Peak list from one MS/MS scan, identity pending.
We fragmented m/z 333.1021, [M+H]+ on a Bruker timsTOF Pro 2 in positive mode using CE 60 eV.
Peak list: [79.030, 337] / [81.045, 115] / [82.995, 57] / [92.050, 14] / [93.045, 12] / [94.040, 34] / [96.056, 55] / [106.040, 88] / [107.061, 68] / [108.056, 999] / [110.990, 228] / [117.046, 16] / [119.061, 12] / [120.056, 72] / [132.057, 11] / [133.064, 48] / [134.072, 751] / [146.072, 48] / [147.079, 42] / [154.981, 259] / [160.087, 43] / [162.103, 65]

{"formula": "C15H16N4O3S", "smiles": "O=C(NC1CCN(c2ncccn2)CC1)c1ccc(C(=O)O)s1", "name": "5-{[1-(pyrimidin-2-yl)piperidin-4-yl]carbamoyl}thiophene-2-carboxylic acid"}
